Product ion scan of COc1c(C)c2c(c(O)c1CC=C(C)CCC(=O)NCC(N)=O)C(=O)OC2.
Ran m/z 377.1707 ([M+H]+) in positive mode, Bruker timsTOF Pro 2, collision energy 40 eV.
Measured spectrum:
207.0662	999
159.0450	182
195.0664	67
285.1138	51
112.0766	50
275.1290	43
303.1245	30
177.0561	23
CCS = 183.3
